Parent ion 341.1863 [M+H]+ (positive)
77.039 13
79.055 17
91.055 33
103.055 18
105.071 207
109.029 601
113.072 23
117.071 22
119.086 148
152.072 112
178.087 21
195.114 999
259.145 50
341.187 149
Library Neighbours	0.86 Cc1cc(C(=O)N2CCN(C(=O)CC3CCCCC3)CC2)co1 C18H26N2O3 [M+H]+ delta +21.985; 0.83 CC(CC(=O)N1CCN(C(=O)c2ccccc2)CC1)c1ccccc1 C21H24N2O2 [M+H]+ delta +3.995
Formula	C20H24N2O3
Groups	amide; benzene ring; piperazine; furan
Smiles	Cc1ccc(C(=O)N2CCN(C(=O)CCc3ccccc3C)CC2)o1
Instrument	Bruker timsTOF Pro 2
Collision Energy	20/40/60 eV combined
Ccs	179.3
